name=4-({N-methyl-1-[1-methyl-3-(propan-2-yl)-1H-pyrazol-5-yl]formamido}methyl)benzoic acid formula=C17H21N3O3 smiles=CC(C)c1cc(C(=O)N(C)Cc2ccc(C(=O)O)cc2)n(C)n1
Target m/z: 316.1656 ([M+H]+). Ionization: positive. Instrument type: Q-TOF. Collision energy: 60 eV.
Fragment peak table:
mass_to_charge 77.039 I 0.20 label C6H5+; mass_to_charge 79.055 I 0.05 label C6H7+; mass_to_charge 81.045 I 0.05 label C4H5N2+; mass_to_charge 91.054 I 0.03 label C7H7+; mass_to_charge 107.050 I 1.00 label C7H7O+; mass_to_charge 108.068 I 0.02 label C6H8N2+; mass_to_charge 109.040 I 0.04 label C5H5N2O+; mass_to_charge 109.077 I 0.03 label C6H9N2+; mass_to_charge 123.092 I 0.05 label C7H11N2+; mass_to_charge 135.045 I 0.24 label C8H7O2+; mass_to_charge 146.060 I 0.03 label C9H8NO+; mass_to_charge 151.087 I 0.03 label C8H11N2O+; mass_to_charge 180.114 I 0.03 label C9H14N3O+
